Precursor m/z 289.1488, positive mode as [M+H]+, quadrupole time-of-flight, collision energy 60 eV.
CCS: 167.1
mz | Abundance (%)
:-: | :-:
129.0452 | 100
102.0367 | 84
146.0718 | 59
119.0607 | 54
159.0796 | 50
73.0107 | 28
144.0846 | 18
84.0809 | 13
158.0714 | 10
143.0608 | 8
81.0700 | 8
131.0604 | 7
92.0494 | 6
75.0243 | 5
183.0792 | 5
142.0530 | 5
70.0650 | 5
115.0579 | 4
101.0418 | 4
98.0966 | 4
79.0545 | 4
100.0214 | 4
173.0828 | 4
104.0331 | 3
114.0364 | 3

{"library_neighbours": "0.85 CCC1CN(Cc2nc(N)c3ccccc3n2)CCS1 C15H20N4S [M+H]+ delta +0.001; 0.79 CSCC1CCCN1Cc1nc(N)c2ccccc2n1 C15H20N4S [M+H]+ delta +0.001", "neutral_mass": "288.1409", "formula": "C15H20N4S", "groups": "tertiary amine; thioether; benzene ring; pyrimidine", "smiles": "CC1CN(Cc2nc(N)c3ccccc3n2)CC(C)S1"}
